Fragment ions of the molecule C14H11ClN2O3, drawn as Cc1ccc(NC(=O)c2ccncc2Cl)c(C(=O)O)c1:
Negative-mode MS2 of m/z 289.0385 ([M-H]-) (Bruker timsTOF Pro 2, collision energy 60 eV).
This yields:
91.043[3]; 130.066[6]; 165.043[80]; 166.053[42]
169.040[9]; 171.044[8]; 178.054[8]; 180.068[100]
181.076[88]; 182.050[7]; 194.048[3]; 208.062[28]
215.039[5]
